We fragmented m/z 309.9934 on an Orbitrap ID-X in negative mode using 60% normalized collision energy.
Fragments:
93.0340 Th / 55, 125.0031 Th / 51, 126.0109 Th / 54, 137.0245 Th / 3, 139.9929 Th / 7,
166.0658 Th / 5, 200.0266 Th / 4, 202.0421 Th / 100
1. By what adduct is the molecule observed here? [M-H]-
2. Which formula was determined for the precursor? C13H9ClNO4S-
3. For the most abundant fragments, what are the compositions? 126.0109 C6H5ClN-, 93.0340 C6H5O-
4. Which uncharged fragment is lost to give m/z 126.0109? C7H4O4S
5. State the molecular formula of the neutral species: C13H10ClNO4S
6. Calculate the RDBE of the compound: 9
7. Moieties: carboxylic acid; aniline nitrogen; sulfonamide; benzene ring; aryl chloride
8. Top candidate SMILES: O=C(O)c1ccc(S(=O)(=O)Nc2ccc(Cl)cc2)cc1
